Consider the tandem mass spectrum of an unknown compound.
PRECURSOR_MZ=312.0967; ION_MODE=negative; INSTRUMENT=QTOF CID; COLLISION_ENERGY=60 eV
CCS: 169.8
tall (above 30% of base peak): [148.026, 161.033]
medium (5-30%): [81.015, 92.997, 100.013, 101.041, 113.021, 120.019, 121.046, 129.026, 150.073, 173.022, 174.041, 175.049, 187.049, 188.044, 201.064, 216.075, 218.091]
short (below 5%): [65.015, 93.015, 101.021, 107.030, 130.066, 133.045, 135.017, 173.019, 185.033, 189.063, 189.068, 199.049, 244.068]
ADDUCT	[M-H]-
FORMULA	C14H14F3N3O2
SMILES	O=C(c1ccco1)N1CCCC(c2cc(C(F)(F)F)[nH]n2)C1
